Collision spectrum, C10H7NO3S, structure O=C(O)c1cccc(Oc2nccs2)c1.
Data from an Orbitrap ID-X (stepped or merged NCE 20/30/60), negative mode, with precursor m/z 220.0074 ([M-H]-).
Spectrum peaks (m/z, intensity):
strong (>30%): 99.9858
medium (5-30%): 41.9981 116.0501 176.0169 220.0069
